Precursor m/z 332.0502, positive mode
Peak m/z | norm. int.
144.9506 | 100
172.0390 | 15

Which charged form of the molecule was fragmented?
[M+H-H2O]+
Theoretical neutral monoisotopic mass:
349.0539
Empirical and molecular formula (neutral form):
C17H16ClNO3S
Which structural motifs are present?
lactam; ketone; alcohol; benzene ring; thiophene; aryl chloride
SMILES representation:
CC(C)N1C(=O)C(O)(CC(=O)c2ccc(Cl)s2)c2ccccc21
Instrument:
Orbitrap ID-X
Energy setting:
NCE 30
